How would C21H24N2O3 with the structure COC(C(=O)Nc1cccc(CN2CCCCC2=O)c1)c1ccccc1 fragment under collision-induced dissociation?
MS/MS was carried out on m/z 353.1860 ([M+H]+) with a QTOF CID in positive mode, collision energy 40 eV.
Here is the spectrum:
84.081 <6>[C5H10N+] 112.076 <3>[C6H10NO+] 121.065 <3>[C8H9O+] 167.086 <4> 177.070 <6> 178.078 <6> 179.086 <18> 193.089 <5>[C14H11N+] 194.097 <26>[C14H12N+] 195.082 <3>[C14H11O+] 204.081 <8>[C15H10N+] 205.068 <10> 207.068 <3>[C14H9NO+] 222.092 <100>[C15H12NO+] 226.123 <2>[C15H16NO+] 293.165 <3>[C19H21N2O+]
CCS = 185.7
